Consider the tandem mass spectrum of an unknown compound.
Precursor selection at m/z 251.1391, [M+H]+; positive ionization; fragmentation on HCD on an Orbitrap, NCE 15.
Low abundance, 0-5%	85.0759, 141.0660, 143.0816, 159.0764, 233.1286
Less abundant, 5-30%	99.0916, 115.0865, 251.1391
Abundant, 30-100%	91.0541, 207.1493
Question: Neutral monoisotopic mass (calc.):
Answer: 250.1317
Question: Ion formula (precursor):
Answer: C13H19N2O3+
Question: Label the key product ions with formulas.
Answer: 207.1493 C12H19N2O+, 115.0865 C5H11N2O+, 99.0916 C5H11N2+, 91.0541 C7H7+
Question: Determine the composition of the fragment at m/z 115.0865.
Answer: C5H11N2O+
Question: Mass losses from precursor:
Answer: CO2 (carbon dioxide) to 207.1493
Question: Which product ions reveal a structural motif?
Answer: 91.0541 = benzyl/tropylium
Question: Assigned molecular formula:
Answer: C13H18N2O3
Question: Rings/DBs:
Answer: 6
Question: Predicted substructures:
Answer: alcohol, secondary amine, carbamate, benzene ring, piperazine
Question: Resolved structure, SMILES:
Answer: O=C(OCc1ccccc1)N1CCNCC1CO
Question: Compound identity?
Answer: Benzyl 2-(hydroxymethyl)piperazine-1-carboxylate
